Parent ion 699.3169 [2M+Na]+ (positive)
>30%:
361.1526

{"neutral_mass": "338.1630", "formula": "C20H22N2O3", "fragments": "361.1526 C20H22N2NaO3+", "instrument": "Bruker timsTOF Pro 2", "collision_energy": "20 eV", "ccs": "259.9"}
